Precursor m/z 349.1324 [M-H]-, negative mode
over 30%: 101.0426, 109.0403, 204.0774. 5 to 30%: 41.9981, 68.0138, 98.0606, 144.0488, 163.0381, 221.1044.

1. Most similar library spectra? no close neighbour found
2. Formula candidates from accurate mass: C17H23N2O4P (+0.4 ppm), C15H24ClFN2O4 (-3.4 ppm), C14H24F2N4S2 (-3.9 ppm), C16H22N4O3S (-4.5 ppm); 36 CHNOPSFCl formulas within 5 ppm
3. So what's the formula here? C16H22N4O3S
4. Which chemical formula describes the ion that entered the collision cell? C16H21N4O3S-
5. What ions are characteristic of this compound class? 41.9981 = cyanate
6. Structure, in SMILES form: Cc1nc(C(=O)N2CCC(NC(=O)C3CCCSC3)C2)cc(=O)[nH]1
7. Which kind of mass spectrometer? Orbitrap ID-X
8. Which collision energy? NCE 60
